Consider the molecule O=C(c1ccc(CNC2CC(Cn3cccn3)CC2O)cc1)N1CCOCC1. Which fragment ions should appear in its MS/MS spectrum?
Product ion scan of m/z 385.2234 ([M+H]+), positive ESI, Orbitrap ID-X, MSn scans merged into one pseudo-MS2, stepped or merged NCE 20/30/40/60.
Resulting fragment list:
69.0446:18[C3H5N2+] 79.0542:31[C6H7+] 90.0465:55[C7H6+] 91.0542:100[C7H7+] 114.0914:35[C6H12NO+] 118.0413:30[C8H6O+] 161.0597:23[C10H9O2+] 176.1071:36[C11H14NO+] 204.1020:81[C12H14NO2+] 317.1861:24[C18H25N2O3+] 367.2123:31[C21H27N4O2+] 385.2229:49[C21H29N4O3+]
